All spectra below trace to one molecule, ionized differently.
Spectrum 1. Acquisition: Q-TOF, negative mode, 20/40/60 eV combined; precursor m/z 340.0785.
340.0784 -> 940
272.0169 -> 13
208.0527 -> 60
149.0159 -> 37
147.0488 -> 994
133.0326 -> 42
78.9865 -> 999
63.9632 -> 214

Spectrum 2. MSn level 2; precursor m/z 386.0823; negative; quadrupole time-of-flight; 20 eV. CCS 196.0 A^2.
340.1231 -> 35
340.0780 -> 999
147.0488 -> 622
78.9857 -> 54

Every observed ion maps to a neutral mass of 341.0858 from 340.0785 as [M-H]-; 341.0841 from 386.0823 as [M+HCOO]-.
Candidate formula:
C16H20ClNO3S
Give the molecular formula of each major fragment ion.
from the [M-H]- precursor, 208.0527 C11H11ClNO-, 147.0488 C6H11O2S-, 133.0326 C5H9O2S-, 78.9865 CH3O2S-, 63.9632 O2S-
Can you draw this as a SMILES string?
O=C(CS(=O)(=O)C1CCCC1)NC1CCc2cc(Cl)ccc21
